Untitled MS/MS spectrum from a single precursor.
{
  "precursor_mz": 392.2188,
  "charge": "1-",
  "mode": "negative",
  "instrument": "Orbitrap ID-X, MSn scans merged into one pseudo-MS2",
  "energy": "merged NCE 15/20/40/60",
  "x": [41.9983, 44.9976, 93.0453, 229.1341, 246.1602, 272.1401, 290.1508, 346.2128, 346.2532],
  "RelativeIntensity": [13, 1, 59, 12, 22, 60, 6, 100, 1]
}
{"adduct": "[M+HCOO]-", "formula": "C19H29N3O3", "smiles": "n1ccc(NC(=O)C2CCC(C(C)NC(=O)OC(C)(C)C)CC2)cc1"}
